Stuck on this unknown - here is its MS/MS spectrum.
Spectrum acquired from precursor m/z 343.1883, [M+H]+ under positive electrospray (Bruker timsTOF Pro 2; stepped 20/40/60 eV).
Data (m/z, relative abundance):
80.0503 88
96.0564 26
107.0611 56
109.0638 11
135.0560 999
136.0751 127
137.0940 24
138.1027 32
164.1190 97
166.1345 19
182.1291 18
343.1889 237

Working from [M+H]+: M = 343.1883 - 1.0073 = 342.1810 Da.
Taking C17H22N6O2 from the 46 candidates at 10 ppm (+1.8 ppm error, RDBE 10).
Fragment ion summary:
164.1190 C9H14N3+, loss of C8H9N3O2
138.1027 C7H12N3+, loss of C10H11N3O2
135.0560 C7H7N2O+, loss of C10H16N4O
107.0611 C6H7N2+, loss of C11H16N4O2
80.0503 C5H6N+, loss of C12H17N5O2
Cleaved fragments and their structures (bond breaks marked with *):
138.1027 *CCN(*)c1ccnn1CC
135.0560 *C(=O)c1ccc(NC)nc1
107.0611 *c1ccc(NC)nc1
80.0503 *c1ccc(*)nc1
The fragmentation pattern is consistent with CCn1nccc1N1CCCC(NC(=O)c2ccc(NC)nc2)C1=O, formula C17H22N6O2.
